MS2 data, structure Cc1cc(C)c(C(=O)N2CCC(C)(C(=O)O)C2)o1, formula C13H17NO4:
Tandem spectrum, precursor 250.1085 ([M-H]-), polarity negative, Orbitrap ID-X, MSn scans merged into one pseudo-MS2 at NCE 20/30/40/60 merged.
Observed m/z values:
41.0030 6 C2HO-
41.9982 13 CNO-
55.0186 5 C3H3O-
93.0343 7 C6H5O-
95.0500 44 C6H7O-
138.0556 9 C7H8NO2-
206.1179 96 C12H16NO2-
250.1076 100 C13H16NO4-
